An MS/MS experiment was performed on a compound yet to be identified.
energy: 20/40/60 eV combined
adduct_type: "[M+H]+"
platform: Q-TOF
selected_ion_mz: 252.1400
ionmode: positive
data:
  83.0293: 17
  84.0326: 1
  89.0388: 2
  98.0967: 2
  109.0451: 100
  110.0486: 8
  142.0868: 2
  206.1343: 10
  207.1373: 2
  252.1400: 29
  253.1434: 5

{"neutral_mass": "251.1322", "precursor_ion": "C14H19FNO2+", "fragments": "206.1343 C13H17FN+, 109.0451 C7H6F+", "neutral_losses": "CH2O2 (formic acid (or H2O + CO)) to 206.1343", "diagnostic_ions": "109.0451 = fluorobenzyl", "formula": "C14H18FNO2", "rdbe": "6", "groups": "carboxylic acid, tertiary amine, benzene ring, piperidine, aryl fluoride", "smiles": "CC1CCN(Cc2ccccc2F)C(C(=O)O)C1", "name": "1-[(2-fluorophenyl)methyl]-4-methylpiperidine-2-carboxylic acid"}
